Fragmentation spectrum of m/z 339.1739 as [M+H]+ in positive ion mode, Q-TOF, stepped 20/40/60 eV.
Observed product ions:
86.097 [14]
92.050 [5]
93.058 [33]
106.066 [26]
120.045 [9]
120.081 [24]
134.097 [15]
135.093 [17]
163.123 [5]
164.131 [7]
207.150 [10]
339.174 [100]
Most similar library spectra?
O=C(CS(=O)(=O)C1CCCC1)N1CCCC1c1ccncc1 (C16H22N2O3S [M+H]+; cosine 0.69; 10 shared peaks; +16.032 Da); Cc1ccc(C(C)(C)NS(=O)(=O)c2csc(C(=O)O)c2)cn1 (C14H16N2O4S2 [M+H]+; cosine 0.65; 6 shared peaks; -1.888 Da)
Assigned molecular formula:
C17H26N2O3S
Peak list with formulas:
207.150 C12H19N2O+; 164.131 C10H16N2+; 135.093 C8H11N2+; 134.097 C9H12N+; 120.081 C8H10N+; 106.066 C7H8N+; 93.058 C6H7N+; 86.097 C5H12N+
What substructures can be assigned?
amide; sulfone; pyridine
Best-matching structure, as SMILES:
CCC(c1ccncc1)N(CC)C(=O)CS(=O)(=O)C1CCCC1
Compound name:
2-(cyclopentanesulfonyl)-N-ethyl-N-[1-(pyridin-4-yl)propyl]acetamide
